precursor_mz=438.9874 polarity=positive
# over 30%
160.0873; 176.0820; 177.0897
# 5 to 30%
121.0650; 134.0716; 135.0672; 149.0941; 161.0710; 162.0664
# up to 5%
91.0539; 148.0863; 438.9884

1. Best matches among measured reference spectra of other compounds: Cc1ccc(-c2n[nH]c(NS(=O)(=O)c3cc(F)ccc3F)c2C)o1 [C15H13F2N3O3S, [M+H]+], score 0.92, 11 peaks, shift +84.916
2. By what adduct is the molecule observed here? [M+H]+
3. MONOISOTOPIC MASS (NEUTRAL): 437.9798
4. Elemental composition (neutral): C16H12BrFN4O3S
5. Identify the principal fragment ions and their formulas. 176.0820 C9H10N3O+, 162.0664 C8H8N3O+, 161.0710 C9H9N2O+, 160.0873 C9H10N3+, 148.0863 C8H10N3+, 134.0716 C7H8N3+
6. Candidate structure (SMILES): Cc1ccc(-c2n[nH]c(NS(=O)(=O)c3cc(Br)c(C#N)cc3F)c2C)o1
7. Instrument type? Bruker timsTOF Pro 2
8. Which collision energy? 40 eV
9. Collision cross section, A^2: 195.5
